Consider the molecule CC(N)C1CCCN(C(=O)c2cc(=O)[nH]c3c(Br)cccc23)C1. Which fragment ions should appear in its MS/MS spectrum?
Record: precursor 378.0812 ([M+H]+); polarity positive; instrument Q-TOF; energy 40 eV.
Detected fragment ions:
# tall, >30%
193.960 [C8H5BrN+], 221.955 [C9H5BrNO+], 249.950 [C10H5BrNO2+]
# medium, 5-30%
213.065 [C12H9N2O2+], 214.073 [C12H10N2O2+], 235.971, 264.994, 290.977 [C12H8BrN2O2+], 292.982, 294.990, 361.054 [C17H18BrN2O2+]
Collision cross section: 187.5
